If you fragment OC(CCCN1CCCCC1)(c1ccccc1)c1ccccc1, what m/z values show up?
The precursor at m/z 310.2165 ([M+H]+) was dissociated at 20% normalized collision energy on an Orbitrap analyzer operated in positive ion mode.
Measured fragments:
91.054 (0.063) C7H7+
129.070 (0.161) C10H9+
207.117 (0.037) C16H15+
292.207 (1.000) C21H26N+
310.218 (0.116) C21H28NO+
